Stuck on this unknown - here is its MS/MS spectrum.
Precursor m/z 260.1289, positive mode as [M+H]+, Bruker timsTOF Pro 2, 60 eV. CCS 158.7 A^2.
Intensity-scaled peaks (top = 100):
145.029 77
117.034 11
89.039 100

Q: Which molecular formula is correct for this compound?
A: C15H17NO3
Q: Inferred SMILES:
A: CC1(CO)CCCN1C(=O)c1coc2ccccc12
Q: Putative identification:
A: [1-(1-benzofuran-3-carbonyl)-2-methylpyrrolidin-2-yl]methanol
